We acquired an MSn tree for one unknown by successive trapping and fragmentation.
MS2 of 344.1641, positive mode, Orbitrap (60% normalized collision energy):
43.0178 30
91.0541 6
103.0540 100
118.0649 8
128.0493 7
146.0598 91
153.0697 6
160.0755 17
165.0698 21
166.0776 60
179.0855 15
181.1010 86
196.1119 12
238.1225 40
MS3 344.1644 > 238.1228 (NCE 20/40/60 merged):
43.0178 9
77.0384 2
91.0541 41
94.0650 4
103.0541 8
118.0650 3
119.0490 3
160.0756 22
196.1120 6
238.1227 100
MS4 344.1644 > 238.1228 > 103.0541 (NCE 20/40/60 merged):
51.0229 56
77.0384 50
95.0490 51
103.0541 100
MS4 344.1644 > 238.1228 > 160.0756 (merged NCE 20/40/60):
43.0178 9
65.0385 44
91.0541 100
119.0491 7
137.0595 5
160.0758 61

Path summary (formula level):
C23H22NO2+ -(C7H6O)-> C16H16NO+ -(C8H9NO)-> C8H7+
C23H22NO2+ -(C7H6O)-> C16H16NO+ -(C6H6)-> C10H10NO+
Q: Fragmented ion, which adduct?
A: [M+H]+
Q: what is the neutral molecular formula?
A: C23H21NO2
Q: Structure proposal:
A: CC(=O)c1cccc(NC(=O)C(C)(c2ccccc2)c2ccccc2)c1
